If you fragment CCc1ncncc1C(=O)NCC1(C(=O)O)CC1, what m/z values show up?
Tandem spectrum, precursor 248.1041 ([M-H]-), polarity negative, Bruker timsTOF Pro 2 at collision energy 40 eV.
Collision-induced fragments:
[187.0852,0.04|150.0694,0.17|147.0416,0.11|145.0401,0.05|108.0587,0.07|107.0616,0.89|79.0315,1.00]
CCS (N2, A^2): 158.3
